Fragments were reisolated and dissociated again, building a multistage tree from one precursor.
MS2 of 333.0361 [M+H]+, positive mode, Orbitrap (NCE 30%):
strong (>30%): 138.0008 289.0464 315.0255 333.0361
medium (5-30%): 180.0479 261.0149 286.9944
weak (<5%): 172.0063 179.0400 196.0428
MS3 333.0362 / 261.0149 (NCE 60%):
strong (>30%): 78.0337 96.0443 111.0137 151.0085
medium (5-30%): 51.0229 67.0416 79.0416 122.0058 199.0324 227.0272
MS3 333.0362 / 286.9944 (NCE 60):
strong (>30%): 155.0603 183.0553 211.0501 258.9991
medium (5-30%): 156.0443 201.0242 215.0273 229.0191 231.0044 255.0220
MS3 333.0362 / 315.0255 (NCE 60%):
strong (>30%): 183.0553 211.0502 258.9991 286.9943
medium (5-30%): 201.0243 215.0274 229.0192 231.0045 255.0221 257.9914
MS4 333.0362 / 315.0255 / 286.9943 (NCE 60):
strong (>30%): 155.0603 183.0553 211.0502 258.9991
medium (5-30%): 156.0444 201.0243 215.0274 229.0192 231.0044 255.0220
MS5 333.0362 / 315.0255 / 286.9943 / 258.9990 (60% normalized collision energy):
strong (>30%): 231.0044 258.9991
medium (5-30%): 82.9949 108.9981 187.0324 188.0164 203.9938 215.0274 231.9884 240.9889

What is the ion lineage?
C15H13N2O3S2+, minus C3H4O2 gives C12H9N2OS2+
C15H13N2O3S2+, minus C2H6O gives C13H7N2O2S2+
C15H13N2O3S2+, minus H2O gives C15H11N2O2S2+, minus C2H4 gives C13H7N2O2S2+, minus CO gives C12H7N2OS2+
- Elemental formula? C15H12N2O3S2
- Compound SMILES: CCOc1ccc2nc(Sc3ncccc3C(=O)O)sc2c1
- Chemical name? 2-[(6-ethoxy-1,3-benzothiazol-2-yl)sulfanyl]nicotinic acid
